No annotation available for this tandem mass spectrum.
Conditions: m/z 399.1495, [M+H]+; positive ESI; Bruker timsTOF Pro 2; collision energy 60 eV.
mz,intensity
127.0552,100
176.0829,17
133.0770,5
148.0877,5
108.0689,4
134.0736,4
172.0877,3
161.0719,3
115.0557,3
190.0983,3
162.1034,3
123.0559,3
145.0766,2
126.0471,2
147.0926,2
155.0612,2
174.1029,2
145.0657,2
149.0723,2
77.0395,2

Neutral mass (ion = [M+H]+): 399.1495 - 1.0073 = 398.1422 Da.
Accurate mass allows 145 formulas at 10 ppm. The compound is C20H22N4O3S (+2.4 ppm, 12 rings plus double bonds).
Fragment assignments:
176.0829 C9H10N3O+, loss of C11H13NO2S
172.0877 C10H10N3+, loss of C10H13NO3S
161.0719 C9H9N2O+, loss of C11H14N2O2S
148.0877 C8H10N3+, loss of C12H13NO3S
133.0770 C8H9N2+, loss of C12H14N2O3S
127.0552 C10H7+, loss of C10H16N4O3S
108.0689 C6H8N2+, loss of C14H15N2O3S
Fragment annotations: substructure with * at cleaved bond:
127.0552 *c1cccc2ccccc12
Best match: c1ccc2c(S(=O)(=O)N3CCCC(c4nn(C)cc4C(N)=O)C3)cccc2c1 [C20H22N4O3S]
